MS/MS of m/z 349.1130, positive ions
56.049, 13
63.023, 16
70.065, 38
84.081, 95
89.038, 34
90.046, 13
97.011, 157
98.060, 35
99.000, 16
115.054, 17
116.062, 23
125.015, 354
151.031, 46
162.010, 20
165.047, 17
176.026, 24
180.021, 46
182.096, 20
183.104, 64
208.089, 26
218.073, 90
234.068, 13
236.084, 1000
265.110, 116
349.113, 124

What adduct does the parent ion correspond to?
[M+H]+
What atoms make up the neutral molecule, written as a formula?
C18H21ClN2OS
What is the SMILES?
O=C(NCc1cccs1)N1CCCCC(c2ccc(Cl)cc2)C1
MS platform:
Orbitrap ID-X, MSn scans merged into one pseudo-MS2
Collision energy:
NCE 15/20/30/40/60 merged
